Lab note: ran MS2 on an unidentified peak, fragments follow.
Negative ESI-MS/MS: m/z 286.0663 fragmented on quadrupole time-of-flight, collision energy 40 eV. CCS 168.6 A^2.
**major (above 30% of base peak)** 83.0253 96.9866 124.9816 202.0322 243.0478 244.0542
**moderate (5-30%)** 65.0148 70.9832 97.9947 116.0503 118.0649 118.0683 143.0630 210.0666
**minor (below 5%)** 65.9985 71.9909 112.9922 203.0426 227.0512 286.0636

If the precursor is [M-H]-, then M = 286.0663 + 1.0073 = 287.0736 Da.
How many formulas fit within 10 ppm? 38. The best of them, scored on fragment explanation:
C11H14FN3O3S -1.4 ppm, 100%
C14H13N3O2S +2.5 ppm, 100%
C12H18NO3PS -3.2 ppm, 100%
C7H16ClFN5O2P +7.5 ppm, 99%
C6H12ClF2N7O2 +9.3 ppm, 96%
Result: C14H13N3O2S (+2.5 ppm, RDBE 10). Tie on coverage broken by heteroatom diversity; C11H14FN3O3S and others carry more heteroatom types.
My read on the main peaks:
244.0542 C12H10N3OS-, loss of ketene (C2H2O)
124.9816 C4HN2OS-, loss of C10H11NO
116.0503 C8H6N-, loss of C6H6N2O2S
97.9947 C3H2N2S-, loss of C11H10NO2
96.9866 C3HN2S-, loss of C11H11NO2
Putative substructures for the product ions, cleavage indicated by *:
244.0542 *Nc1nc(C(=O)N2CCc3ccccc32)cs1
116.0503 *N1CCc2ccccc21
97.9947 *Nc1nc(*)cs1
96.9866 *Nc1nc(*)cs1
Structure: CC(=O)Nc1nc(C(=O)N2CCc3ccccc32)cs1 (C14H13N3O2S).
